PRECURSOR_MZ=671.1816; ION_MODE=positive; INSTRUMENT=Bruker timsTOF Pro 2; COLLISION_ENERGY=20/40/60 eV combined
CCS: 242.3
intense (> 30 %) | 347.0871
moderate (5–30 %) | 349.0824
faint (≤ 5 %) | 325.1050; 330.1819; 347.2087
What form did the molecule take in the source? [2M+Na]+
What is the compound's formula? C15H20N2O2S2
